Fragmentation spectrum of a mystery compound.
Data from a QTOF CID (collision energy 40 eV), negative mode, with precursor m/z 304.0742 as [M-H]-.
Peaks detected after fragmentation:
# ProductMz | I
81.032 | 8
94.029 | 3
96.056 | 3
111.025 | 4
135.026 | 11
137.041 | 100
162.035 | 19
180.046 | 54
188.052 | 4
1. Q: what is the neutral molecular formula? C14H12FN3O4
2. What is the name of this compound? 2-[3-(7-fluoro-2,3-dihydro-1-benzofuran-2-amido)-1H-pyrazol-1-yl]acetic acid
3. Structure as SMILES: O=C(O)Cn1ccc(NC(=O)C2Cc3cccc(F)c3O2)n1
